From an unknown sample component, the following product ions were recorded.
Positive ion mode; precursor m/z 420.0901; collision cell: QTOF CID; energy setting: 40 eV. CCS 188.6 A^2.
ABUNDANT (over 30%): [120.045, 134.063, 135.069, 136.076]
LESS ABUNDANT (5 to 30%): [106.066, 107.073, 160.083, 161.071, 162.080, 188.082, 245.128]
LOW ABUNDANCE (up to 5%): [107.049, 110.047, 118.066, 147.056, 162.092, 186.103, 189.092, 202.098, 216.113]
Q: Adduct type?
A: [M+H]+
Q: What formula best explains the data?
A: C18H18ClN5O3S
Q: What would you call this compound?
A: 3-chloro-N-[(1-cyclopropyl-1H-1,2,3,4-tetrazol-5-yl)methyl]-N-(2-methoxyphenyl)benzene-1-sulfonamide
Q: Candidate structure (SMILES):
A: COc1ccccc1N(Cc1nnnn1C1CC1)S(=O)(=O)c1cccc(Cl)c1
